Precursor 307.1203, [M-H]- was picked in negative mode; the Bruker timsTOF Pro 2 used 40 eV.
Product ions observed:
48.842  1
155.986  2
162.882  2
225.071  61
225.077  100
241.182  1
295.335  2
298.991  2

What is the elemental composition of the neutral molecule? C17H16N4O2
Output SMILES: Cc1ccoc1C(=O)Nc1cccc(-c2nc(C3CC3)n[nH]2)c1
